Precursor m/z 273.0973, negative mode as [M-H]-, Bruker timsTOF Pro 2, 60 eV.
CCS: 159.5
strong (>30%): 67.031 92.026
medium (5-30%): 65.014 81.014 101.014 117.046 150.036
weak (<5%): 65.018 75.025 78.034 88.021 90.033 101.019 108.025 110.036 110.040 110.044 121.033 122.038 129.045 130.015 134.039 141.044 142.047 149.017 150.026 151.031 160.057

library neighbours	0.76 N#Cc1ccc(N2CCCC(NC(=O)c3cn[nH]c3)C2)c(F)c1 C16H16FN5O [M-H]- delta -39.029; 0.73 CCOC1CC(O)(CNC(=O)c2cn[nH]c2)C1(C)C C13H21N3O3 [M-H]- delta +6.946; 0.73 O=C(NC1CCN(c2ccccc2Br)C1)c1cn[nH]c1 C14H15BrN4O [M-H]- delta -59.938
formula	C11H13F3N4O
name	rac-N-{[(1R,5S)-5-(trifluoromethyl)-3-azabicyclo[3.1.0]hexan-1-yl]methyl}-1H-pyrazole-5-carboxamide
smiles	O=C(NCC12CNCC1(C(F)(F)F)C2)c1ccn[nH]1
